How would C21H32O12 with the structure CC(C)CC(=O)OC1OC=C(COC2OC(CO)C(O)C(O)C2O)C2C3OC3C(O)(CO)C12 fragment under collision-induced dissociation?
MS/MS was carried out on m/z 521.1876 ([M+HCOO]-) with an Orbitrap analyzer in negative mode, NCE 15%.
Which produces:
- LARGE (>30%): 179.056
- MEDIUM (5-30%): 475.179 281.123 193.050 161.045 143.035 119.035 113.024 101.024 89.024 71.014 59.014
- SMALL (<5%): 391.122 211.060 131.035 101.061
